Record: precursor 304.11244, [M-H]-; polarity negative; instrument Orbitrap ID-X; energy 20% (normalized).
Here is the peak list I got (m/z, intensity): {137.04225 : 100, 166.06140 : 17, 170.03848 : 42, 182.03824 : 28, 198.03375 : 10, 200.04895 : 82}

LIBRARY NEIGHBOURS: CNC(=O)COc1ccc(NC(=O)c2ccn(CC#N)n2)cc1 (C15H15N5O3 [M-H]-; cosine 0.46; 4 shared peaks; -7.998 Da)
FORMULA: C15H19N3O2S
RDBE: 8
GROUPS: amide, alcohol, thioether, benzene ring, imidazole
SMILES: CNC(=O)Cn1c(CO)cnc1SCc1ccccc1C
